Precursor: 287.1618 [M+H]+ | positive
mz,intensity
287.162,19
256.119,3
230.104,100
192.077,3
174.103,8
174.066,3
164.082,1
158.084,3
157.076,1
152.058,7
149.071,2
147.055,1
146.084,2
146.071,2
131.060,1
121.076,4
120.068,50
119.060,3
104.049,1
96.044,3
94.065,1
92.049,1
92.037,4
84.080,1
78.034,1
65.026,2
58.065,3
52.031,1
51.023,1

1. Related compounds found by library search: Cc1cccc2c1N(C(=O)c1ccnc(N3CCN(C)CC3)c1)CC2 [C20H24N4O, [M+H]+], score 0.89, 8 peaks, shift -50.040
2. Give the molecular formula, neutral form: C14H18N6O
3. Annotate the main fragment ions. 230.104 C11H12N5O+; 174.103 C10H12N3+; 120.068 C7H8N2+
4. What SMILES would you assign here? C1CN(C)CCN1c1cc(C(=O)Nc2cn[nH]c2)ccn1
5. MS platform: Orbitrap ID-X, MSn scans merged into one pseudo-MS2
6. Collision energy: merged NCE 20/30/40/60
